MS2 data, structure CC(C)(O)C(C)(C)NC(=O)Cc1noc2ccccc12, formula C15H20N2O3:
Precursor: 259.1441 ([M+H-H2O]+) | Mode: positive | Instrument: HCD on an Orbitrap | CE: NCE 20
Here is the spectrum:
BIG PEAKS at m/z 177.066 [C9H9N2O2+], 259.144 [C15H19N2O2+], 83.085 [C6H11+].
MID-SIZE PEAKS at m/z 160.039 [C9H6NO2+], 100.112 [C6H14N+].
SMALL PEAKS at m/z 55.054 [C4H7+].
